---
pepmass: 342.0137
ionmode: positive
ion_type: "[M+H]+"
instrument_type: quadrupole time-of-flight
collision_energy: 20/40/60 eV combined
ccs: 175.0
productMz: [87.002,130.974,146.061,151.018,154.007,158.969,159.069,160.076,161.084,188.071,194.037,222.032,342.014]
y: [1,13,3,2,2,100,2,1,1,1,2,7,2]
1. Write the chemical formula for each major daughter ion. 222.032 C11H9ClNO2+, 158.969 C4H3N2OS2+, 130.974 C3H3N2S2+
2. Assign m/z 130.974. C3H3N2S2+
3. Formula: C13H12ClN3O2S2
4. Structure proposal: CC1CN(C(=O)CSc2nncs2)c2cccc(Cl)c2O1
